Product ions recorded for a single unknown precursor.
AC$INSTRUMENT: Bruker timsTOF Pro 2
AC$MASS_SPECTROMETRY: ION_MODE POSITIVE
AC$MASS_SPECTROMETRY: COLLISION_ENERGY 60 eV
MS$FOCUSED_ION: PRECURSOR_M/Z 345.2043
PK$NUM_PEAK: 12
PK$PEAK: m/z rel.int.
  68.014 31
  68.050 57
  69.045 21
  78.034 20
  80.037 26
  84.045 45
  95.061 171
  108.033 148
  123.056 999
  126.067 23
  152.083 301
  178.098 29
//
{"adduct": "[M+H]+", "formula": "C17H24N6O2", "smiles": "CCOc1cc(C)nc(N2CCN(C(=O)c3cn[nH]c3CC)CC2)n1", "name": "4-ethoxy-2-[4-(5-ethyl-1H-pyrazole-4-carbonyl)piperazin-1-yl]-6-methylpyrimidine"}
